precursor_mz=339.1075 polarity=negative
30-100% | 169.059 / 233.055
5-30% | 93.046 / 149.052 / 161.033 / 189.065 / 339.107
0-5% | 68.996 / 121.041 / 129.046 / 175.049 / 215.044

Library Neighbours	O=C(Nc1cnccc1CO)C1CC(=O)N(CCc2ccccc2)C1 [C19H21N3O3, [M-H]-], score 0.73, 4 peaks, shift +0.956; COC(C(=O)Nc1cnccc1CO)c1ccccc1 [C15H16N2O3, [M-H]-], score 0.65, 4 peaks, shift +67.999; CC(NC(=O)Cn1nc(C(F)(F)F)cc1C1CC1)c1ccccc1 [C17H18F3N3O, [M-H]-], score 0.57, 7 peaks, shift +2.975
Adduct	[M-H]-
Formula	C15H15F3N4O2
Fragments	189.065 C8H8F3N2-, 169.059 C8H7F2N2-, 149.052 C8H6FN2-
Groups	amide; alcohol; pyridine; pyrazole; trifluoromethyl
Smiles	O=C(Cn1nc(C(F)(F)F)c2c1CCC2)Nc1cnccc1CO
Instrument	Bruker timsTOF Pro 2
Collision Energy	stepped 20/40/60 eV
Ccs	174.9
